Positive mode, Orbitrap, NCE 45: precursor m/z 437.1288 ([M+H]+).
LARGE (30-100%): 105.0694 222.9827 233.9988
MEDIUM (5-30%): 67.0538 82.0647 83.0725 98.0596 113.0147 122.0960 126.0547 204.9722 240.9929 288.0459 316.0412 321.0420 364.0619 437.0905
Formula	C21H25ClN2O4S
Smiles	COc1ccc(Cl)cc1S(=O)(=O)N1CCC(C(=O)NCCc2ccccc2)CC1
